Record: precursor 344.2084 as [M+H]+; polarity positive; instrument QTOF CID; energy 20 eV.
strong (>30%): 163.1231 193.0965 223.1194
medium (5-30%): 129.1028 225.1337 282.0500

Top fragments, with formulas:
225.1337 C10H17N4O2+, 223.1194 C10H15N4O2+, 163.1231 C10H15N2+, 129.1028 C6H13N2O+
What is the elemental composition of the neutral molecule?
C18H25N5O2
Putative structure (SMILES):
Cc1noc(C(NC(=O)N2CCN(C)c3ccccc3C2)C(C)C)n1
